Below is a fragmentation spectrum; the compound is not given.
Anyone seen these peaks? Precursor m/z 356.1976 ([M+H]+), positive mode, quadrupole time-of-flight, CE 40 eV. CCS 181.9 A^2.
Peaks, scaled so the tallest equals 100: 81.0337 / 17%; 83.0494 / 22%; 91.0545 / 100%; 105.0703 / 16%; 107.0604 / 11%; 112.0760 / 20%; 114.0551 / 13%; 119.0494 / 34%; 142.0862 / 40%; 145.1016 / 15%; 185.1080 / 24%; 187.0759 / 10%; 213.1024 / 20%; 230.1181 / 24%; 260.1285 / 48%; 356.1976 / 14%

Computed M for [M+H]+: 356.1976 - 1.0073 = 355.1903
Considering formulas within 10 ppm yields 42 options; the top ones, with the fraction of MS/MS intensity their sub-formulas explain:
C20H25N3O3 +2.1 ppm, 100%
C14H26N7O2P +5.0 ppm, 95%
C13H22FN9O2 +6.4 ppm, 95%
The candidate C20H25N3O3 wins on explained fragment intensity; error +2.1 ppm, RDBE 10.
Annotated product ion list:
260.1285 C15H18NO3+, loss of C5H8N2
230.1181 C14H16NO2+, loss of C6H10N2O
213.1024 C13H13N2O+, loss of C7H13NO2
185.1080 C12H13N2+, loss of C8H13NO3
142.0862 C7H12NO2+, loss of C13H14N2O
119.0494 C8H7O+, loss of C12H19N3O2
112.0760 C6H10NO+, loss of C14H16N2O2
91.0545 C7H7+, loss of C13H19N3O3; benzyl/tropylium
83.0494 C5H7O+, loss of C15H19N3O2
Substructure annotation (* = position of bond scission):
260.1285 *Cc1ccc(C(=O)N2CCOCC23CCOC3)cc1
213.1024 *C(=O)c1ccc(Cn2nc(C)cc2C)cc1
185.1080 *c1ccc(Cn2nc(C)cc2C)cc1
142.0862 *N1CCOCC12CCOC2
Conclusion: 6-{4-[(3,5-dimethyl-1H-pyrazol-1-yl)methyl]benzoyl}-2,9-dioxa-6-azaspiro[4.5]decane, C20H25N3O3, Cc1cc(C)n(Cc2ccc(C(=O)N3CCOCC34CCOC4)cc2)n1.
